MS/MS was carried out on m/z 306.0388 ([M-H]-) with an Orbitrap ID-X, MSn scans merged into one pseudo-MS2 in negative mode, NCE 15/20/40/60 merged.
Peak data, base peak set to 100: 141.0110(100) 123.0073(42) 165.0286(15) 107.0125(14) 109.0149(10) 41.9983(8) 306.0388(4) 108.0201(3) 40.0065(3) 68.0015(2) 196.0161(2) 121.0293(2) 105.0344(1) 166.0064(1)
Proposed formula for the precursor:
C12H9ClN5O3-
Identify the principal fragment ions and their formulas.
165.0286 C5H3N5O2-; 141.0110 C7H6ClO-; 109.0149 C3HN4O-
Elemental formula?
C12H10ClN5O3
What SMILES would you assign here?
Cc1cc(Cl)ccc1OCc1nc(-c2nonc2N)no1
